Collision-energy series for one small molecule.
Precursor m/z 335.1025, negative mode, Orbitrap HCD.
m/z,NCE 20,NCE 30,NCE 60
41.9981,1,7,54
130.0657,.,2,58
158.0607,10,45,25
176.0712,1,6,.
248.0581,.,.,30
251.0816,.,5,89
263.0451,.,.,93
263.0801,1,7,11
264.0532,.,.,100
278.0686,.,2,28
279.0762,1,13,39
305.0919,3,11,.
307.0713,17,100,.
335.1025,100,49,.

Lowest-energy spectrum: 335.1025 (C19H15N2O4-) on top. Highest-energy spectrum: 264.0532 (C15H8N2O3-) on top.
Ion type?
[M-H]-
Give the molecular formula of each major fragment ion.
307.0713 C17H11N2O4-; 305.0919 C18H13N2O3-; 279.0762 C16H11N2O3-; 278.0686 C16H10N2O3-; 264.0532 C15H8N2O3-; 263.0451 C15H7N2O3-; 251.0816 C15H11N2O2-; 248.0581 C15H8N2O2-
What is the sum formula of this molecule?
C19H16N2O4
2D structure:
Cn1cc(C(=O)Nc2ccc3c(c2)OCCO3)c2ccccc2c1=O
Name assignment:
CeMMEC1
